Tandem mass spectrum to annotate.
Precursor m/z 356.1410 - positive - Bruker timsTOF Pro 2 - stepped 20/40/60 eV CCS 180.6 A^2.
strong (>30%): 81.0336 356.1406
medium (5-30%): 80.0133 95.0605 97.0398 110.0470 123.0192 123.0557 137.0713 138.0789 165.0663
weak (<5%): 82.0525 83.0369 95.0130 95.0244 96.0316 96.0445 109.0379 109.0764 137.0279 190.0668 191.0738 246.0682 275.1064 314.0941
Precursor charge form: [M+H]+
Proposed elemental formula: C19H18FN3O3
Connectivity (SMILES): CCCn1nc(C(=O)N(Cc2ccco2)c2ccccc2F)ccc1=O
